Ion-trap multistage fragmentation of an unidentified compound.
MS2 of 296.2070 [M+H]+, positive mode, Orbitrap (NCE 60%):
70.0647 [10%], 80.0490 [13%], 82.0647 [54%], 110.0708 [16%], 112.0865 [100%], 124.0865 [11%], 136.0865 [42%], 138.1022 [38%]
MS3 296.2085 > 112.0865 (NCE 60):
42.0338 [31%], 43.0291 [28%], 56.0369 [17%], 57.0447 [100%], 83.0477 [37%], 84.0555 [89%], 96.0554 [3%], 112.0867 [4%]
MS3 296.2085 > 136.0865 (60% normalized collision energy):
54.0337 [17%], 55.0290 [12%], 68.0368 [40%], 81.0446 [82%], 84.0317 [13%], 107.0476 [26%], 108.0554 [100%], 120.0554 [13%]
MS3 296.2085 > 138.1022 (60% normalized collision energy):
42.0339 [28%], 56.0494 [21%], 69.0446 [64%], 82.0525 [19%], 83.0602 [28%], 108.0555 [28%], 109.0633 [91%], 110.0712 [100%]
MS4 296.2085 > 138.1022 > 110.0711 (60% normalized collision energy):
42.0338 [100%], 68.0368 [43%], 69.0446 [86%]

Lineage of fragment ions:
C14H26N5O2+ -(C9H16N2O2)-> C5H10N3+
C14H26N5O2+ -(C7H16N2O2)-> C7H10N3+
C14H26N5O2+ -(C7H14N2O2)-> C7H12N3+ -(C2H4)-> C5H8N3+
{"formula": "C14H25N5O2", "smiles": "CCn1ccnc1N1CCN(CC(=O)NCCOC)CC1"}
